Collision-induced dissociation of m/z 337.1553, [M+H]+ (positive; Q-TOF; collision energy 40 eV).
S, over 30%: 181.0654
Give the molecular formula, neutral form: C20H20N2O3
Tentative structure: C1CC(C(N)=O)CCN1C(=O)C1c2ccccc2Oc2ccccc21
